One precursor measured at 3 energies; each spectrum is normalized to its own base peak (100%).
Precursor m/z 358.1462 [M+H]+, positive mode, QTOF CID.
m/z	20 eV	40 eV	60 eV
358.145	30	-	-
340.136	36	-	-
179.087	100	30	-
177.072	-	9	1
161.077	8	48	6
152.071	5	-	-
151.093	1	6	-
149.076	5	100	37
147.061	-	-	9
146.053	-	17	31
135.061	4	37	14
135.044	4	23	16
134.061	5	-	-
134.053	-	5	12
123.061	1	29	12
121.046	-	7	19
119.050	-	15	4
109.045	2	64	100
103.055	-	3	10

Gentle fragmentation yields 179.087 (C11H12FO+) as the main ion, while stronger fragmentation makes 109.045 (C7H6F+) the main ion.
Q: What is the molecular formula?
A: C20H20FNO4
Q: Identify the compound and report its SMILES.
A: O=C(O)c1cccc(CNC(=O)C2(c3cccc(F)c3)CCOCC2)c1
